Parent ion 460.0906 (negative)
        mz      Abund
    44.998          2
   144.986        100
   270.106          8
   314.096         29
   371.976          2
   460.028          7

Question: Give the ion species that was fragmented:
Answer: [M-H]-
Question: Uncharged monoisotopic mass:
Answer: 461.0976
Question: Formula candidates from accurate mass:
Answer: C22H21ClFN3O3S (+0.6 ppm), C16H23ClF3N3O5S (-4.4 ppm), C13H17F5N7O4P (-4.6 ppm); 174 CHNOPSFCl formulas within 5 ppm
Question: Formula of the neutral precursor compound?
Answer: C22H21ClFN3O3S
Question: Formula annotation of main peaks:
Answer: 314.096 C18H17ClNO2-, 144.986 C6H3ClFO-
Question: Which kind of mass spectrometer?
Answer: Orbitrap ID-X
Question: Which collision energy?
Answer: 30% (normalized)
